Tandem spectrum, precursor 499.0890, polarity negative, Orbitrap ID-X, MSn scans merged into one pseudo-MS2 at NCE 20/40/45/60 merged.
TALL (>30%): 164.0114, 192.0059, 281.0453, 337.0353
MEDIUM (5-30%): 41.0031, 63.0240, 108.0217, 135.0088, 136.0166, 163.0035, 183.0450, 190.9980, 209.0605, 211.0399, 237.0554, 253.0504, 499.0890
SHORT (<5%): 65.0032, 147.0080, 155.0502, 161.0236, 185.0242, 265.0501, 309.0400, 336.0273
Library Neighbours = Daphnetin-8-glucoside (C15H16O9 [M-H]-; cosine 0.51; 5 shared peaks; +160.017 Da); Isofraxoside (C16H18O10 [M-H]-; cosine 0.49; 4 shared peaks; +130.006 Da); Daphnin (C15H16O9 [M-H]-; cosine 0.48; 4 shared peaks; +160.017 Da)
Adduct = [M-H]-
Neutral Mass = 500.0955
Formula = C24H20O12
Fragments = 337.0353 C18H9O7-; 192.0059 C9H4O5-; 164.0114 C8H4O4-; 163.0035 C8H3O4-; 108.0217 C6H4O2-
Class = Coumarins and derivatives
Groups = phenol; alcohol; glycoside; benzene ring
Smiles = O=c1ccc2ccc(Oc3cc4cc(O)c(OC5OC(CO)C(O)C(O)C5O)cc4oc3=O)cc2o1
Name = demethyldaphnoretin-7-O-glucoside
